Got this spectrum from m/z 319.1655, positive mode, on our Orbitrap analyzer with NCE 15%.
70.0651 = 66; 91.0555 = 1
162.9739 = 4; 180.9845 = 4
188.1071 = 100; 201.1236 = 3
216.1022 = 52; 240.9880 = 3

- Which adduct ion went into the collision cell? [M+H]+
- Formula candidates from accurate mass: C17H22N2O4 (+0.8 ppm), C14H26ClF3O2 (+2.8 ppm), C10H19F5N6 (-2.9 ppm); 18 CHNOPSFCl formulas within 5 ppm
- What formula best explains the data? C17H22N2O4
- Give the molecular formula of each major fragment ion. 216.1022 C13H14NO2+, 188.1071 C12H14NO+, 70.0651 C4H8N+
- Loss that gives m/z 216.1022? C4H9NO2
- Structure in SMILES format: CCOC(=O)CNC(=O)C1CCCN1C(=O)Cc1ccccc1
- What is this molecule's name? Noopept
